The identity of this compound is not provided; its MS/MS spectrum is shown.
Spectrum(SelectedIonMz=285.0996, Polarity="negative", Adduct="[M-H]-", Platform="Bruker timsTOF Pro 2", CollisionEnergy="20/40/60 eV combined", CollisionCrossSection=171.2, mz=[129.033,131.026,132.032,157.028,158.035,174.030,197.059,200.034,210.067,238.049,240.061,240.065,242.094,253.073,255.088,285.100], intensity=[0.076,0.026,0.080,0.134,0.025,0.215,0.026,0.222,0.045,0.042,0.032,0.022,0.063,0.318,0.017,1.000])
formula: C14H14N4O3
smiles: n1c(C2(COC)CC2)noc1-c1cccc2[nH]c(=O)[nH]c12
